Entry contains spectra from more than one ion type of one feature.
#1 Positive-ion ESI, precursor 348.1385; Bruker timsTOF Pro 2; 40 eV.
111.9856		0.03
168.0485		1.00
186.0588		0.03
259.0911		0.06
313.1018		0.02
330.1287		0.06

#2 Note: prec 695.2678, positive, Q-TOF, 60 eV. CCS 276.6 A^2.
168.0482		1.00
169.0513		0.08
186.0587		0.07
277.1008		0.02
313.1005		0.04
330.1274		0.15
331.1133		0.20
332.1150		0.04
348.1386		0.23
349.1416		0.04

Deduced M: 347.1312 from 348.1385 as [M+H]+; 347.1303 from 695.2678 as [2M+H]+.
FORMULA	C17H21N3O3S
FRAGMENTS	from the [M+H]+ precursor, 330.1287 C17H20N3O2S+, 259.0911 C14H15N2OS+, 168.0485 C8H10NOS+
SMILES	CC(C)(C)c1nc(C(=O)Nc2ccc(OCCC(N)=O)cc2)cs1
